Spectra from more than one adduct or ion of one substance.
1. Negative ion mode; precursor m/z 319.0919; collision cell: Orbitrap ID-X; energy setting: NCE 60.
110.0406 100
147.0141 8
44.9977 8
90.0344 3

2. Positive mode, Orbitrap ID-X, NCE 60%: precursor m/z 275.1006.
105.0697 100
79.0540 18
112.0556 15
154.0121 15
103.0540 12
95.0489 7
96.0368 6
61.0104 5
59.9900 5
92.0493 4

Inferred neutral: 274.0937 from 319.0919 as [M+HCOO]-; 274.0933 from 275.1006 as [M+H]+
Formula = C15H15FN2S
Fragments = from the [M+H]+ precursor, 154.0121 C7H5FNS+, 112.0556 C6H7FN+, 105.0697 C8H9+, 103.0540 C8H7+, 79.0540 C6H7+
Smiles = CC(NC(=S)Nc1ccc(F)cc1)c1ccccc1
Name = N-(4-fluorophenyl)-N'-(1-phenylethyl)thiourea
